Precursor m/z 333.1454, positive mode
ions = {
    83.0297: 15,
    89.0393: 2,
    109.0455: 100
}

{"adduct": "[M+H]+", "neutral_mass": "332.1370", "formula": "C15H22F2N2O2S", "groups": "tertiary amine; sulfonamide; benzene ring; piperidine; aryl fluoride", "smiles": "O=S(=O)(CCCF)NC1CCN(Cc2ccc(F)cc2)CC1", "instrument": "Bruker timsTOF Pro 2", "collision_energy": "60 eV", "ccs": "173.1"}
